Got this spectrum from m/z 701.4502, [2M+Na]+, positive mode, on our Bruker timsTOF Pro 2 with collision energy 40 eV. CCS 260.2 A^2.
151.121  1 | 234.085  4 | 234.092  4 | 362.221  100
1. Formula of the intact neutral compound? C21H29N3O
2. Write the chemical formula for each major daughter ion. 362.221 C21H29N3NaO+, 234.092 C16H12NO+
3. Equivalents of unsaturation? 9
4. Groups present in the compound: tertiary amine, urea, benzene ring, pyrrolidine
5. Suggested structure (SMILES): CC(Cc1ccc2ccccc2c1)NC(=O)N1CCC(CN(C)C)C1
